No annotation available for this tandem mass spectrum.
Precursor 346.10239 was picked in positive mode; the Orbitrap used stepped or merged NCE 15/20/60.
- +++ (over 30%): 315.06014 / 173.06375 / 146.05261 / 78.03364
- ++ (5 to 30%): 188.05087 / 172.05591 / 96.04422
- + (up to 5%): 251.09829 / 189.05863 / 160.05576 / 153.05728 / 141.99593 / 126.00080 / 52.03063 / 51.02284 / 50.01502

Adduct [M+H]+ -> M = 346.10239 - 1.0073 = 345.0951 Da
Taking C17H16FN3O2S from the 38 candidates at 5 ppm (+1.1 ppm error, RDBE 11).
Identify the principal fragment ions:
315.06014 C16H12FN2O2S+, loss of methylamine (CH5N)
172.05591 C11H7FN+, loss of C6H10N2O2S
160.05576 C10H7FN+, loss of C7H10N2O2S
78.03364 C5H4N+, loss of C12H13FN2O2S
Our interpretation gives Vonoprazan (C17H16FN3O2S): N(C)Cc1cc(-c2ccccc2F)n(S(=O)(=O)c2cccnc2)c1
